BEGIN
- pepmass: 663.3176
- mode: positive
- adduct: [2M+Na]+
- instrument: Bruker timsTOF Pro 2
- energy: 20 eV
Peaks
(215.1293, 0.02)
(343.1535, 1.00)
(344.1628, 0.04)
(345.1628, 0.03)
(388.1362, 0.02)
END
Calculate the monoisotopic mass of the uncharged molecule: 320.1637
Based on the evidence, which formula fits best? C19H20N4O
Which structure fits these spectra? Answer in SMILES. n1(C2CCCC2)ncc(NC(=O)c2cnc3ccccc3c2)c1C
